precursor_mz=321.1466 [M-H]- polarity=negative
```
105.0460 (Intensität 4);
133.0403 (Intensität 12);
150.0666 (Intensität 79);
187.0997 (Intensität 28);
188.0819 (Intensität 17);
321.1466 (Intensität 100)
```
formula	C17H18N6O
smiles	Cc1nc(C(NC(=O)CCc2ccncn2)c2ccccc2)n[nH]1
instrument	Bruker timsTOF Pro 2
collision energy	stepped 20/40/60 eV
ccs	189.5
